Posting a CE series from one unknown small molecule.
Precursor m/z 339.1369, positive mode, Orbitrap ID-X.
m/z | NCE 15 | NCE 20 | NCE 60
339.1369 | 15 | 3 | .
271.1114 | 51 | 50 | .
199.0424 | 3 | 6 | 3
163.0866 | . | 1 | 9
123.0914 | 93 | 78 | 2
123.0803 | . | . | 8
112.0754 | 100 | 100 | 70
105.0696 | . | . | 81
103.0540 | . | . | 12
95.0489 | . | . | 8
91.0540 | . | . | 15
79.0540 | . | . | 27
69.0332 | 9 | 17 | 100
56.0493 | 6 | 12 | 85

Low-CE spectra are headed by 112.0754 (C6H10NO+); high-CE spectra are headed by 69.0332 (C4H5O+).
Adduct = [M+H]+
Formula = C16H22N2O4S
Smiles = COc1c(C)cc(S(=O)(=O)N2CCN(C(=O)C3CC3)C2)cc1C
